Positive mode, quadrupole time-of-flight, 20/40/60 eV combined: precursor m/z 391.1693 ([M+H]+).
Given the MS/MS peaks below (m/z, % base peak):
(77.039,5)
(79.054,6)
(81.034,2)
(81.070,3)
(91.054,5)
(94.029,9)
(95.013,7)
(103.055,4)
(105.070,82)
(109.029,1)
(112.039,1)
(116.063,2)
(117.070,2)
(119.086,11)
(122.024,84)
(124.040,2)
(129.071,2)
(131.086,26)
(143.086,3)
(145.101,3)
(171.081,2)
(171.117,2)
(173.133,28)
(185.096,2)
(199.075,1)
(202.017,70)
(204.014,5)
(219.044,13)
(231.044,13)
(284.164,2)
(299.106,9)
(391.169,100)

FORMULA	C20H26N2O4S
GROUPS	amide, sulfonamide, benzene ring, piperidine, furan
SMILES	Cc1ccc(C2C(C)CCCN2C(=O)c2ccc(CNS(C)(=O)=O)o2)cc1
